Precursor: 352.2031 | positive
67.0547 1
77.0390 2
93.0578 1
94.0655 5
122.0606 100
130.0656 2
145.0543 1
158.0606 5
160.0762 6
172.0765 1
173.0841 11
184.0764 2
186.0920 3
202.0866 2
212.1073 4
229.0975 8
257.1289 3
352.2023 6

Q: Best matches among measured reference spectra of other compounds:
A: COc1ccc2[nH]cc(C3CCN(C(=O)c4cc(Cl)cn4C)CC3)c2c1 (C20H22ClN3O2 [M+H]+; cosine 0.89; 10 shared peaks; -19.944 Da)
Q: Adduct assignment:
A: [M+H]+
Q: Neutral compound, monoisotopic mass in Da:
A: 351.1947
Q: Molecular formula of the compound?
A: C21H25N3O2
Q: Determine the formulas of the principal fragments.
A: 229.0975 C13H13N2O2+; 173.0841 C11H11NO+; 160.0762 C10H10NO+; 122.0606 C7H8NO+; 94.0655 C6H8N+
Q: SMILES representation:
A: COc1ccc2[nH]cc(C3CCN(C(=O)c4c(C)ccn4C)CC3)c2c1
Q: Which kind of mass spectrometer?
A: Bruker timsTOF Pro 2
Q: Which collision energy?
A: stepped 20/40/60 eV
Q: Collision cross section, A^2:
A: 190.3
